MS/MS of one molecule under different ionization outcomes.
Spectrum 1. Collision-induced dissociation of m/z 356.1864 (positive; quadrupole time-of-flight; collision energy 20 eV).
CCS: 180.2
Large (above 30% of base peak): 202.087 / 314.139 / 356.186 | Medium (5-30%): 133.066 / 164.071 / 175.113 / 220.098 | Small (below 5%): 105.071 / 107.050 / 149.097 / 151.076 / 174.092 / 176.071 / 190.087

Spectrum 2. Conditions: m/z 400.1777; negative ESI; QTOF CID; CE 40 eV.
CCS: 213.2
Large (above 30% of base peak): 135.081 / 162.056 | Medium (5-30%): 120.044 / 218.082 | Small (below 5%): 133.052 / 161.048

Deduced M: 355.1791 from 356.1864 as [M+H]+, 355.1795 from 400.1777 as [M+HCOO]-.
Question: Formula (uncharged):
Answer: C21H25NO4
Question: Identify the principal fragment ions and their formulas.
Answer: from the [M+H]+ precursor, 314.139 C18H20NO4+, 202.087 C12H12NO2+, 175.113 C12H15O+, 164.071 C9H10NO2+, 133.066 C9H9O+
Question: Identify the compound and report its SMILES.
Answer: CC(C)c1ccccc1OCC(O)COc1ccc2c(c1)NC(=O)CC2
